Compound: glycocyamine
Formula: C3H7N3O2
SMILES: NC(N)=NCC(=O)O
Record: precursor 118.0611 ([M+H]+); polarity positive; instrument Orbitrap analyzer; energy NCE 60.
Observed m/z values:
43.0289 (100) [CH3N2+]
44.0368 (4) [CH4N2+]
55.0289 (32) [C2H3N2+]
72.0553 (17) [C2H6N3+]
73.0632 (3) [C2H7N3+]
